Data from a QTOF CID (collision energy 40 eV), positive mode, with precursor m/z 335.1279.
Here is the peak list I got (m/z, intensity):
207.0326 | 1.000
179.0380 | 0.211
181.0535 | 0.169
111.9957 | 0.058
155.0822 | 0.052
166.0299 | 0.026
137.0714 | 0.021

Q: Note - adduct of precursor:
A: [M+H]+
Q: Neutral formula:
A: C16H19ClN4O2
Q: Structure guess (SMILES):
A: CCc1nc2ccc(Cl)cn2c1C(=O)NCC1CCCC(=O)N1
Q: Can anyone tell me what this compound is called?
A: 6-chloro-2-ethyl-N-{[(2R)-6-oxopiperidin-2-yl]methyl}imidazo[1,2-a]pyridine-3-carboxamide
